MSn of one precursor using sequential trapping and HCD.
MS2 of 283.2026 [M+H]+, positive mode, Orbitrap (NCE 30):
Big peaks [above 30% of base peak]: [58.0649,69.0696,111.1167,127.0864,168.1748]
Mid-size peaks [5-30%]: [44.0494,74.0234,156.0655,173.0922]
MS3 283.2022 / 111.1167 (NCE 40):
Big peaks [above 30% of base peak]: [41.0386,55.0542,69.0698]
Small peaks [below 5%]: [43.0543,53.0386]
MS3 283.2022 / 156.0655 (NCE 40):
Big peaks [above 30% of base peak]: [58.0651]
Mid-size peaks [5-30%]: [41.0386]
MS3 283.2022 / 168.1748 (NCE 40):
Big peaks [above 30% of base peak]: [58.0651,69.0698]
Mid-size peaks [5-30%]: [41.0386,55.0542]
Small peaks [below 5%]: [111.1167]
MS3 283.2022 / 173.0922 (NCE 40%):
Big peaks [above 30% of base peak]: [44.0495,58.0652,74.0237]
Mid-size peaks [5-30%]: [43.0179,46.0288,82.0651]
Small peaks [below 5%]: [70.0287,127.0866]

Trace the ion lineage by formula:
C15H27N2O3+, minus C7H12N2O3 gives C8H15+
C15H27N2O3+, minus C8H17N gives C7H10NO3+
C15H27N2O3+, minus C4H5NO3 gives C11H22N+
C15H27N2O3+, minus C8H14 gives C7H13N2O3+
{"formula": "C15H26N2O3", "smiles": "CCC1CCC(N(C(=O)CC(N)C(=O)O)C2CC2)CC1"}
